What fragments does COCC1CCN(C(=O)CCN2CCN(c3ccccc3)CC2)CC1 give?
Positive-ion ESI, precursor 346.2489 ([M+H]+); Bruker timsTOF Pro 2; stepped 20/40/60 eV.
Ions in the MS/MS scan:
strong (>30%): 346.2499 175.1235 132.0811
medium (5-30%): 70.0653 104.0496 160.0999 77.0387
weak (<5%): 184.1336
Ion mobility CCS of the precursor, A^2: 194.6
